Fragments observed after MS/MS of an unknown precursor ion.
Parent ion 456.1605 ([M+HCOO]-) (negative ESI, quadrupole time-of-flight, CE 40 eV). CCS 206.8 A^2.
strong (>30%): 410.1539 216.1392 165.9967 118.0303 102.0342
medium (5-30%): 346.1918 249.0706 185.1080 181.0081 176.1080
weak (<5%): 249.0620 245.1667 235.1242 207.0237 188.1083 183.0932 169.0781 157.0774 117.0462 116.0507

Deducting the [M+HCOO]- adduct from the precursor gives 456.1605 - 44.9982 = 411.1623 Da.
Note: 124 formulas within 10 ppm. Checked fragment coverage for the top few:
C15H25N9OS2 -0.1 ppm, 100%
C17H28F2NO6P +0.2 ppm, 100%
C19H26FN3O4S -1.2 ppm, 100%
C22H25N3O3S +1.5 ppm, 100%
No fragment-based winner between C22H25N3O3S and C15H25N9OS2; C22H25N3O3S is assigned (+1.5 ppm, RDBE 12).
Main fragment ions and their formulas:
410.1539 C22H24N3O3S-, loss of formic acid from the adduct (CH2O2)
249.0706 C12H13N2O2S-, loss of C11H13NO3
216.1392 C14H18NO-, loss of C9H8N2O4S
181.0081 C7H5N2O2S-, loss of C16H21NO3
176.1080 C11H14NO-, loss of C12H12N2O4S
165.9967 C7H4NO2S-, loss of C16H22N2O3
102.0342 C7H4N-, loss of C16H22N2O5S
Substructures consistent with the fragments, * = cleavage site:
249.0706 *C1CCN(S(=O)(=O)c2ccc(C#N)cc2)CC1
181.0081 *N(*)S(=O)(=O)c1ccc(C#N)cc1
176.1080 *C(*)C(=O)NCCCc1ccccc1
165.9967 *S(=O)(=O)c1ccc(C#N)cc1
Solution: 1-(4-cyanobenzenesulfonyl)-N-(3-phenylpropyl)piperidine-4-carboxamide (C22H25N3O3S), SMILES c1(S(=O)(=O)N2CCC(C(=O)NCCCc3ccccc3)CC2)ccc(C#N)cc1.
